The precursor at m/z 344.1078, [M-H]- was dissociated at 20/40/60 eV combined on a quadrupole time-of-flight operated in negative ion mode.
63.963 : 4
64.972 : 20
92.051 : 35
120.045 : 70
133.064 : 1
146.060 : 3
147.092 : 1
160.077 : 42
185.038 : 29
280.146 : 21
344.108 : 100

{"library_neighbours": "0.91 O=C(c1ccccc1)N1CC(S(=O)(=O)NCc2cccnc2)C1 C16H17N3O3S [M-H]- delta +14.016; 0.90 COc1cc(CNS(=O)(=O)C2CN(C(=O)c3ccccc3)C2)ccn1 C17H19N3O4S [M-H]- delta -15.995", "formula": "C17H19N3O3S", "smiles": "C1C(S(=O)(=O)NCc2ccc(C)nc2)CN1C(=O)c1ccccc1"}
